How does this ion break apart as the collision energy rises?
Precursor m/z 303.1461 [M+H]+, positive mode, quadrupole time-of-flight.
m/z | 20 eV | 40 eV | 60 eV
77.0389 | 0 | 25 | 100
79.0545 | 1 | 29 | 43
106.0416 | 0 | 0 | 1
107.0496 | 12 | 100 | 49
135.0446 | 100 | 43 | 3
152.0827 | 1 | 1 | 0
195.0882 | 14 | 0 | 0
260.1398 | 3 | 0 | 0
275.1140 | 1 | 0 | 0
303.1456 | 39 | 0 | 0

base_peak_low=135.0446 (C8H7O2+); base_peak_high=77.0389 (C6H5+)
Exercise: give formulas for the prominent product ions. 195.0882 C8H11N4O2+, 135.0446 C8H7O2+, 107.0496 C7H7O+, 79.0545 C6H7+, 77.0389 C6H5+
Best-fit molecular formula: C15H18N4O3
Write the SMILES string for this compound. Nc1nnc(C2CCCN(C(=O)c3ccoc3C3CC3)C2)o1
